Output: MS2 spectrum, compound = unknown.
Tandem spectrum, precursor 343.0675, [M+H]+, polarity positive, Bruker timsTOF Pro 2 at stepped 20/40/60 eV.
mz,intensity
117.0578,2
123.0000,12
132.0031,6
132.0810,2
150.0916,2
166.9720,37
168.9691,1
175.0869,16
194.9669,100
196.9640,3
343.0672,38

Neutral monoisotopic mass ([M+H]+): 343.0675 - 1.0073 = 342.0602 Da
Of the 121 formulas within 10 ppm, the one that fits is C18H15ClN2OS (+2.5 ppm, RDBE 12).
Fragment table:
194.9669 C9H4ClOS+, loss of C9H12N2
175.0869 C10H11N2O+, loss of C8H5ClS
166.9720 C8H4ClS+, loss of C10H12N2O
132.0031 C8H4S+, loss of C10H12ClN2O
Assign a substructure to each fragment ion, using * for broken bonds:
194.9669 *C(=O)c1sc2ccccc2c1Cl
175.0869 *C(=O)N1CCC(c2ccccn2)C1
166.9720 *c1sc2ccccc2c1Cl
132.0031 *c1sc2ccccc2c1*
The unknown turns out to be 2-[1-(3-chloro-1-benzothiophene-2-carbonyl)pyrrolidin-3-yl]pyridine; its formula is C18H15ClN2OS and its SMILES is O=C(c1sc2ccccc2c1Cl)N1CCC(c2ccccn2)C1.
